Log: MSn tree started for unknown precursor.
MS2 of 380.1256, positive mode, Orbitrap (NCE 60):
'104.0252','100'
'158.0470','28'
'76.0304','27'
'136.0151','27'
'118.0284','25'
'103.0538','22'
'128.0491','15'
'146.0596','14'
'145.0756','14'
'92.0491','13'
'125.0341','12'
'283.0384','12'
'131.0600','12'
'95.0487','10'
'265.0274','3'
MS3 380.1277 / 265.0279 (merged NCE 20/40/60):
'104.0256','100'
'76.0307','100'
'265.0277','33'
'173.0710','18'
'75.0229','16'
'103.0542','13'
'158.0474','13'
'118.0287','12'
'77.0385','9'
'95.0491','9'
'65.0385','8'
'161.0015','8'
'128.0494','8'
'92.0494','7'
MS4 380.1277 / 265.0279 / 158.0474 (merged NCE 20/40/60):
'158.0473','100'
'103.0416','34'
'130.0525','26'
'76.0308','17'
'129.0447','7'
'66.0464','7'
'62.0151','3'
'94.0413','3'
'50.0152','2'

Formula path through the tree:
C17H22N3O5S+, minus C6H13NO gives C11H9N2O4S+
Which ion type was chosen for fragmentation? [M+H]+. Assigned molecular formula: C17H21N3O5S. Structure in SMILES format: O=S(=O)(Nc1cc(C)on1)c1cccc(C(=O)N2CCOCC(C)C2)c1.
